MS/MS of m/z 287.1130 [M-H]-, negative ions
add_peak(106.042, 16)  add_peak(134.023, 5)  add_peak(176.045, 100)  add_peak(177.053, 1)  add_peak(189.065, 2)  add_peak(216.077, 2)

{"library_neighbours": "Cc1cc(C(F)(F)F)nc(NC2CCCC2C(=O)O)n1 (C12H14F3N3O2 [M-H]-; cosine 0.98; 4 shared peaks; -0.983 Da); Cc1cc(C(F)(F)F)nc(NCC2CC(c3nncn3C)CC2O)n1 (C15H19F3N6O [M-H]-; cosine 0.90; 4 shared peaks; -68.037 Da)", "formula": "C12H15F3N4O", "smiles": "Cc1cc(C(F)(F)F)nc(NC2CCC(=O)NC2C)n1", "instrument": "Bruker timsTOF Pro 2", "collision_energy": "40 eV", "ccs": "162.8"}
